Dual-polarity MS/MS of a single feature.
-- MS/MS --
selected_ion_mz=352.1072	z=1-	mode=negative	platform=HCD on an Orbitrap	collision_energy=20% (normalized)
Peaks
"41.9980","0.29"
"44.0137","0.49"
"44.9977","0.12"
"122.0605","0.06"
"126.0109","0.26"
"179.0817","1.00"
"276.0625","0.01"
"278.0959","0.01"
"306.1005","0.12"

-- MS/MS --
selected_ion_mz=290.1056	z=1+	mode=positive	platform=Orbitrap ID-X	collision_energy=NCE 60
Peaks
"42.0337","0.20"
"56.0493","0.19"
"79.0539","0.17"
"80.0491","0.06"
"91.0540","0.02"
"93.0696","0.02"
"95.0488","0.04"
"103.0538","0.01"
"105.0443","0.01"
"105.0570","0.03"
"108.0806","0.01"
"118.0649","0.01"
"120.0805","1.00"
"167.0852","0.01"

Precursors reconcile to 307.1090 from 352.1072 as [M+HCOO]-; 307.1089 from 290.1056 as [M+H-H2O]+.
- What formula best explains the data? C15H18ClN3O2
- Fragment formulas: from the [M+H-H2O]+ precursor, 120.0805 C8H10N+; 80.0491 C5H6N+; 79.0539 C6H7+; 56.0493 C3H6N+; 42.0337 C2H4N+
- Please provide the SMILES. Cn1cccc1C(O)CCNC(=O)Nc1ccccc1Cl
